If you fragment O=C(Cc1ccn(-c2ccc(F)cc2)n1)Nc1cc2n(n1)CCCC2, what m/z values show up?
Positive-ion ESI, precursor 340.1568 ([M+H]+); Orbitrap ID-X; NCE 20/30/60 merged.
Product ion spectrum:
138.102 100
175.067 26
340.157 20
96.055 9
148.055 6
203.062 3
322.146 3
135.048 3
